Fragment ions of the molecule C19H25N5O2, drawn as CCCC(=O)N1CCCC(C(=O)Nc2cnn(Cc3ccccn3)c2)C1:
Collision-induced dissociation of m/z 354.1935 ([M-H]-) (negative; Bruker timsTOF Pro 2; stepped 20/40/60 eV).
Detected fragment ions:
Peak m/z	norm. int. %
284.1520	100
354.1936	76
108.0207	67
192.1014	26
81.0335	6
